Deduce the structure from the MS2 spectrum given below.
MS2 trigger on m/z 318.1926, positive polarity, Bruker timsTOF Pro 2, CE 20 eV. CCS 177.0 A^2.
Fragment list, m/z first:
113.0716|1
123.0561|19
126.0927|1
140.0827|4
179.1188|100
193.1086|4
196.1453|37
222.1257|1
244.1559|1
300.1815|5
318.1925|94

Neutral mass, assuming [M+H]+: 318.1926 - 1.0073 = 317.1853 Da.
14 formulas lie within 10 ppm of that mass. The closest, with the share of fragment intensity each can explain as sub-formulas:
C16H23N5O2 +0.5 ppm, 100%
C11H26F3N5S -2.5 ppm, 95%
C13H24FN5O3 -3.1 ppm, 97%
C14H28N3O3P -4.7 ppm, 100%
C10H25F2N5O4 -6.7 ppm, 95%
Fragment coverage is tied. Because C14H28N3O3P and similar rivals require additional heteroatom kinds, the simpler C16H23N5O2 is chosen (+0.5 ppm; RDBE 8).
Fragment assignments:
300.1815 C16H22N5O+, loss of water (H2O)
196.1453 C10H18N3O+, loss of C6H6N2O
179.1188 C10H15N2O+, loss of C6H9N3O
140.0827 C6H10N3O+, loss of C10H14N2O
123.0561 C6H7N2O+, loss of C10H17N3O
On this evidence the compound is N-[(1S,3R)-3-[(5-ethyl-1,3,4-oxadiazol-2-yl)methyl]cyclopentyl]-4,5-dimethyl-1H-pyrazole-3-carboxamide (C16H23N5O2), SMILES CCc1nnc(CC2CCC(NC(=O)c3n[nH]c(C)c3C)C2)o1.
